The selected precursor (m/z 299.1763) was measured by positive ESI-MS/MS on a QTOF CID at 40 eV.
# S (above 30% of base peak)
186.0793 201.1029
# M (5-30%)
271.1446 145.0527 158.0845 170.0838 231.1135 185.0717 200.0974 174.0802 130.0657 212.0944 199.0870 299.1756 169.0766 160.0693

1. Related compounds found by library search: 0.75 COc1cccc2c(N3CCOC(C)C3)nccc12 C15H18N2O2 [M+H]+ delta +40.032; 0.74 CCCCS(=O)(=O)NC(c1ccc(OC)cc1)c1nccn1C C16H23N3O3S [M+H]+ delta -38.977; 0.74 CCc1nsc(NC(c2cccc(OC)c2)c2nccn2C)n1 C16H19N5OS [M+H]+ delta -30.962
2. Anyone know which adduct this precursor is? [M+H]+
3. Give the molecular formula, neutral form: C18H22N2O2
4. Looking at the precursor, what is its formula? C18H23N2O2+
5. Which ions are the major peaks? 271.1446 C16H19N2O2+; 231.1135 C13H15N2O2+; 201.1029 C12H13N2O+; 186.0793 C11H10N2O+; 185.0717 C11H9N2O+; 170.0838 C11H10N2+; 158.0845 C10H10N2+; 145.0527 C9H7NO+
6. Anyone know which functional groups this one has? methoxy, benzene ring, pyridine, morpholine
7. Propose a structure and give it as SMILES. n1ccc2c(OC)cccc2c1N1CCOC(C2CCC2)C1
